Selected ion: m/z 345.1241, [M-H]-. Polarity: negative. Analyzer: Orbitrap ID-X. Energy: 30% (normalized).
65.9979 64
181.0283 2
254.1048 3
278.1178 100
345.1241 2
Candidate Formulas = C18H22ClF3O (+0.7 ppm), C17H22F3O2P (+1.2 ppm), C16H19ClN6O (+1.4 ppm), C10H20F2N4O7 (+4.0 ppm); 40 CHNOPSFCl formulas within 5 ppm
Formula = C16H19ClN6O
Fragments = 278.1178 C13H17ClN5-, 254.1048 C13H12N5O-, 65.9979 C3NO-
Groups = amide, nitrile, piperidine, pyrimidine, aryl chloride
Smiles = CC1CCN(C(=O)CC#N)CC1N(C)c1nc(Cl)nc2[nH]ccc12
